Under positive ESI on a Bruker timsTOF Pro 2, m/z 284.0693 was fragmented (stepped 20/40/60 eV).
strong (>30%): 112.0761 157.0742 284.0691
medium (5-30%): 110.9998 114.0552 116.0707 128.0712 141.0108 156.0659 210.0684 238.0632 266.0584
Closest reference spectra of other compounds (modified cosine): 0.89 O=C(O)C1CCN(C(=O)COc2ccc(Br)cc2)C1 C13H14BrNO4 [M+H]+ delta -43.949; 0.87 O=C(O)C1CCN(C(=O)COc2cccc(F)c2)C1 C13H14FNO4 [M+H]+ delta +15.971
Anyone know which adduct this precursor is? [M+H]+
Molecular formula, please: C13H14ClNO4
Formula, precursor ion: C13H15ClNO4+
Major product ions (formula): 210.0684 C11H13ClNO+, 157.0742 C7H11NO3+, 156.0659 C7H10NO3+, 141.0108 C7H6ClO+, 128.0712 C6H10NO2+, 116.0707 C5H10NO2+, 114.0552 C5H8NO2+, 112.0761 C6H10NO+
Structure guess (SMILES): Clc1ccccc1OCC(=O)N1CCC(C(=O)O)C1
Library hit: 1-[2-(2-chlorophenoxy)acetyl]pyrrolidine-3-carboxylic acid
